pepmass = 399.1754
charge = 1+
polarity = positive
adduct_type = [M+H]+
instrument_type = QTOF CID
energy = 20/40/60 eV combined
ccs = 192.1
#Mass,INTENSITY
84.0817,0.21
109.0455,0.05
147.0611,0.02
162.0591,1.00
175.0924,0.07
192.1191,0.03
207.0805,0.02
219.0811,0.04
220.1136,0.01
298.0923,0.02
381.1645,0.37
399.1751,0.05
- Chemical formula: C19H27FN2O4S
- What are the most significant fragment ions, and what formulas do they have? 381.1645 C19H26FN2O3S+; 162.0591 C6H12NO2S+; 84.0817 C5H10N+
- Assigned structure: CS(=O)(=O)N1CCCCC1C(=O)N1CCC(O)(Cc2ccc(F)cc2)CC1
